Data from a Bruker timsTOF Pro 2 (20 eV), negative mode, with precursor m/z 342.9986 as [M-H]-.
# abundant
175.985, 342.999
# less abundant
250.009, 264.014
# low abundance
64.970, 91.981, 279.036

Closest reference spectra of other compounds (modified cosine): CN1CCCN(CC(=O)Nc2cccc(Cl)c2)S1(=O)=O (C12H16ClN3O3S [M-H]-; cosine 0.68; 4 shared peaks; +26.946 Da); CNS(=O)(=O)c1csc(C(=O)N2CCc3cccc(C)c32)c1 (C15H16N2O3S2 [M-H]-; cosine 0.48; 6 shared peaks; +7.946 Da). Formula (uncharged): C13H13ClN2O3S2. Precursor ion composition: C13H12ClN2O3S2-. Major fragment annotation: 264.014 C12H10NO2S2-; 250.009 C12H9ClNOS-; 175.985 C5H6NO2S2-. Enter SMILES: CNS(=O)(=O)c1csc(C(=O)NCc2cccc(Cl)c2)c1.
